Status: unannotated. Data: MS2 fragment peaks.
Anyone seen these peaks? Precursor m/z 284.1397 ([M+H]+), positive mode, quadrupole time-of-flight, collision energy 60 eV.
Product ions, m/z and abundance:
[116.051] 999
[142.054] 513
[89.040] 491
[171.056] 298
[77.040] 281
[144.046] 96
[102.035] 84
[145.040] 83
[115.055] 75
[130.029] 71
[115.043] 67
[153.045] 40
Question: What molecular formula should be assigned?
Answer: C16H17N3O2
Question: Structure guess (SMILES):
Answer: O=C(c1ccnn1-c1ccccc1)N1CC(O)C2(CC2)C1
